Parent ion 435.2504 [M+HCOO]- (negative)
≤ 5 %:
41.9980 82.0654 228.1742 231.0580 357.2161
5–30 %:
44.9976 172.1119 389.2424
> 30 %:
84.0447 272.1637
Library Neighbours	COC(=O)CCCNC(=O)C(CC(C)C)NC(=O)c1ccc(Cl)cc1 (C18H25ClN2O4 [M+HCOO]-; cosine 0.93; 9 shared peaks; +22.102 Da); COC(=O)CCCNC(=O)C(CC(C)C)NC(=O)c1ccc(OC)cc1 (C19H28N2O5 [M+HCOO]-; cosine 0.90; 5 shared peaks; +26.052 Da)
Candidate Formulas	C22H34N2O4 (+0.9 ppm), C12H32F2N8O4 (+1.9 ppm), C17H34F4N2O3 (+4.2 ppm), C15H31FN8O3 (+4.8 ppm); 17 CHNOPSFCl formulas within 5 ppm
Formula	C22H34N2O4
Fragments	44.9976 CHO2-, 41.9980 CNO-
Diagnostic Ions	41.9980 = cyanate
Smiles	COC(=O)CCCNC(=O)C(CC(C)C)NC(=O)c1ccc(C(C)(C)C)cc1
Instrument	Orbitrap ID-X
Collision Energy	stepped or merged NCE 15/20/60
